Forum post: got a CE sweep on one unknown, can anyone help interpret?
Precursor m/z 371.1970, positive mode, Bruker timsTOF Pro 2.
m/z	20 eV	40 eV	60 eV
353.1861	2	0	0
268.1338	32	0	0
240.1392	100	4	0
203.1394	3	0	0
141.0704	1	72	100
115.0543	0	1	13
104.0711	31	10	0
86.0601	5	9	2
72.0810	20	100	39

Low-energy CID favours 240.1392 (C16H18NO+), whereas high-energy CID favours 141.0704 (C11H9+).
PRECURSOR_TYPE: [M+H]+. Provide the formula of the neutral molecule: C21H26N2O4. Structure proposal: CC(CNC(=O)C(NC(=O)Cc1ccc2ccccc2c1)C(C)C)C(=O)O.
